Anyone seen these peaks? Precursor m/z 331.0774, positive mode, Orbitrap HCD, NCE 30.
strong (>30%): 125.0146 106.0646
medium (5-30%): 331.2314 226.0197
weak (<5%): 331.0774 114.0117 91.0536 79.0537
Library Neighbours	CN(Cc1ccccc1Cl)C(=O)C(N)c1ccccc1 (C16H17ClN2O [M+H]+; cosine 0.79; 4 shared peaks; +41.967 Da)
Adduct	[M+H]+
Formula	C16H15ClN4S
Diagnostic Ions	125.0146 = chlorobenzyl; 91.0536 = benzyl/tropylium
Groups	thioether, benzene ring, aryl chloride
Smiles	Clc1ccccc1CSc1nncn1NCc1ccccc1
